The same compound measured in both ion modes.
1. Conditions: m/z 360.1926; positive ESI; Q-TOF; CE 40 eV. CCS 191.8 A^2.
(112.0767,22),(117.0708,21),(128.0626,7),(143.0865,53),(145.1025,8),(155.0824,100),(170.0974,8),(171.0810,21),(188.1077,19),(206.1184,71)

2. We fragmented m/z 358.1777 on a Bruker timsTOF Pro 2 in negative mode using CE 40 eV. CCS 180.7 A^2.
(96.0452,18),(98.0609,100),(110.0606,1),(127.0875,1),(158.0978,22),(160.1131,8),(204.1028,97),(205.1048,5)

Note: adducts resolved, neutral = 359.1853 from 360.1926 as [M+H]+, 359.1850 from 358.1777 as [M-H]-.
FORMULA	C19H25N3O4
FRAGMENTS	from the [M+H]+ precursor, 206.1184 C12H16NO2+; 155.0824 C7H11N2O2+; 143.0865 C11H11+; 117.0708 C9H9+; 112.0767 C6H10NO+
SMILES	O=C(O)c1ccccc1C1CCN(C(=O)NCC2CCCNC2=O)CC1
